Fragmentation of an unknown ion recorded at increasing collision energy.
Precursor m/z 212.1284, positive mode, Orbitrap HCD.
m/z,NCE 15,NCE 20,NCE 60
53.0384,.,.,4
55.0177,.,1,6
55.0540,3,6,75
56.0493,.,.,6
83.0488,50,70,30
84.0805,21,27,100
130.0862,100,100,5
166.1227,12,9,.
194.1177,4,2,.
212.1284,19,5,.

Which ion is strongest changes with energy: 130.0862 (C6H12NO2+) at the low end, 84.0805 (C5H10N+) at the high end.
Adduct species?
[M+H]+
Give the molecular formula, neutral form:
C11H17NO3
Report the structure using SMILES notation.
C1CCCN(C(=O)C2CC2C)C1C(=O)O
Identify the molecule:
1-(2-methylcyclopropanecarbonyl)piperidine-2-carboxylic acid
